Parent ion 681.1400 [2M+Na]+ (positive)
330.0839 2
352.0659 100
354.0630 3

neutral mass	329.0756
formula	C14H19NO4S2
instrument	Bruker timsTOF Pro 2
collision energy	stepped 20/40/60 eV
ccs	253.8
